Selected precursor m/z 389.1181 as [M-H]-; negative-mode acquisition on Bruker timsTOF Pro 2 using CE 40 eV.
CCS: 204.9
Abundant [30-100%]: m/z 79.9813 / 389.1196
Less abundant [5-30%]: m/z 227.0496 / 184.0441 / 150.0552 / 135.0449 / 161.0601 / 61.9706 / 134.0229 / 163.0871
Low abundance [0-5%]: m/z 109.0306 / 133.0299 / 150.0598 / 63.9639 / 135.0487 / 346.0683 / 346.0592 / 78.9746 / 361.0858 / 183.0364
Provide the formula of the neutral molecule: C19H22N2O5S. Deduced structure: O1CCOc2cc(C(C)NC(=O)c3cc(C)c(C)c(S(N)(=O)=O)c3)ccc21.
